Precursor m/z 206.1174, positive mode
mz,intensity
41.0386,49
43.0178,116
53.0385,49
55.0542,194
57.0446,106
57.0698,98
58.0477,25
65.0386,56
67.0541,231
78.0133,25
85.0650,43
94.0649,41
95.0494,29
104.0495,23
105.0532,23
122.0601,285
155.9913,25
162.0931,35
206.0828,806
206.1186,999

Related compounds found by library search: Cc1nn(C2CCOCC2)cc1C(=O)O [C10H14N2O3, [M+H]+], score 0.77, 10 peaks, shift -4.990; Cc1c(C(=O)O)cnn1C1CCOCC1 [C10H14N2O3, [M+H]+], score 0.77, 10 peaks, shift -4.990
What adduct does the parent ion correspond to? [M+H-H2O]+
Top-ranked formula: C12H17NO3
Fragment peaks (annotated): 122.0601 C7H8NO+, 67.0541 C5H7+, 65.0386 C5H5+, 57.0698 C4H9+, 55.0542 C4H7+, 53.0385 C4H5+, 43.0178 C2H3O+, 41.0386 C3H5+
Is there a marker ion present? 57.0698 = butyl cation
In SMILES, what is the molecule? Cc1cc(C(=O)O)c(C)n1C1CCOCC1
Instrument: Orbitrap ID-X
Collision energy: NCE 20/45/60 merged
